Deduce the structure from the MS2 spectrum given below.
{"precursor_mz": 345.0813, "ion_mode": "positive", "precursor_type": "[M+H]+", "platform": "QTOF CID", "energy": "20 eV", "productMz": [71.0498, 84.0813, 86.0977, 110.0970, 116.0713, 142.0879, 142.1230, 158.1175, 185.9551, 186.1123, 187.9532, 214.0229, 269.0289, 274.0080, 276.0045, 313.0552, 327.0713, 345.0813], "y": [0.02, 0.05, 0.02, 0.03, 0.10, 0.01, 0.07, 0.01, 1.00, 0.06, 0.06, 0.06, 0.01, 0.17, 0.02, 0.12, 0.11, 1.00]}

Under [M+H]+, neutral M equals 345.0813 - 1.0073 = 344.0740 Da.
Elemental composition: C14H21BrN2O3, +1.4 ppm, RDBE 5.
Interpretation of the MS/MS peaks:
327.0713 C14H20BrN2O2+, loss of water (H2O)
313.0552 C13H18BrN2O2+, loss of methanol (CH4O)
274.0080 C10H13BrNO3+, loss of C4H9N
186.1123 C9H16NO3+, loss of C5H6BrN
185.9551 C6H5BrNO+, loss of C8H17NO2
142.1230 C8H16NO+, loss of C6H6BrNO2
116.0713 C5H10NO2+, loss of C9H12BrNO
84.0813 C5H10N+, loss of C9H12BrNO3
Each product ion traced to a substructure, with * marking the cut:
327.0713 *C(COC)CN(CC(*)(C)C)C(=O)c1cc(Br)cn1C
313.0552 *CC1CN(C(=O)c2cc(Br)cn2C)CC(C)(C)O1
186.1123 *C(=O)N1CC(COC)OC(C)(C)C1
185.9551 *C(=O)c1cc(Br)cn1C
Conclusion: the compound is Cn1cc(Br)cc1C(=O)N1CC(COC)OC(C)(C)C1, formula C14H21BrN2O3.
